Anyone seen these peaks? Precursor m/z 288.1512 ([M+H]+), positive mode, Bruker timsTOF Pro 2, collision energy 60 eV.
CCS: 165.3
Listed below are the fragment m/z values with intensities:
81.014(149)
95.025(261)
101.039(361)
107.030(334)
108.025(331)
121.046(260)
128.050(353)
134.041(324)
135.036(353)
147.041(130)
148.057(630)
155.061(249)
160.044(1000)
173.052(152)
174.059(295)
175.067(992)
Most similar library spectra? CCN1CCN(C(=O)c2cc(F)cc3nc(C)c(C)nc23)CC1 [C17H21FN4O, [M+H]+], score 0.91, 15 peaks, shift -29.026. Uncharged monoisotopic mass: 287.1434. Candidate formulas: C16H18FN3O (+1.9 ppm), C14H23FNO2P (-3.9 ppm), C19H17N3 (+5.8 ppm); 17 CHNOPSFCl formulas within 10 ppm. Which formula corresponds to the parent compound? C16H18FN3O. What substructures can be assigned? amide, benzene ring, aryl fluoride. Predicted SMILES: Cc1nc2cc(F)cc(C(=O)N(C)CC3CC3)c2nc1C.
